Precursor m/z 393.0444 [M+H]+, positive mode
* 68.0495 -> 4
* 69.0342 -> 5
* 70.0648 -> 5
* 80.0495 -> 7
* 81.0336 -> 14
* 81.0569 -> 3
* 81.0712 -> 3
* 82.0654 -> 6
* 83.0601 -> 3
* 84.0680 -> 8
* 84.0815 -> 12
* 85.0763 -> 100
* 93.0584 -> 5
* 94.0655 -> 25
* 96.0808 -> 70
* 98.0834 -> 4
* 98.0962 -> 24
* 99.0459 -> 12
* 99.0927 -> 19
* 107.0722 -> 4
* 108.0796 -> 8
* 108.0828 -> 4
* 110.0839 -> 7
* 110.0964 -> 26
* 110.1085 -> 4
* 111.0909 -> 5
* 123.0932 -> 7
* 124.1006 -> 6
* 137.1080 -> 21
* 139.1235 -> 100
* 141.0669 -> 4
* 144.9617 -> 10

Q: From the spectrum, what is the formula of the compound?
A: C15H18Cl2N2O4S
Q: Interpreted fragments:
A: 139.1235 C8H15N2+; 137.1080 C8H13N2+; 110.0964 C7H12N+; 99.0927 C5H11N2+; 98.0962 C6H12N+; 96.0808 C6H10N+; 94.0655 C6H8N+; 85.0763 C4H9N2+
Q: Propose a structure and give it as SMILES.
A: O=C(O)C(C1CC1)N1CCN(S(=O)(=O)c2ccc(Cl)c(Cl)c2)CC1
Q: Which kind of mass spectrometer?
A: Bruker timsTOF Pro 2
Q: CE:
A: 60 eV
Q: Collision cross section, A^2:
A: 190.2
